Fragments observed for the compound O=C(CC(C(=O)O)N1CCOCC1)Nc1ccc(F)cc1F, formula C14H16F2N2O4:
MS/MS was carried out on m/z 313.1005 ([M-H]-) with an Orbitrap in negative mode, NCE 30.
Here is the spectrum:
Large (over 30%): 162.035,226.030
Medium (5 to 30%): 71.013,136.019,182.041,184.060,206.024
Small (up to 5%): 128.031
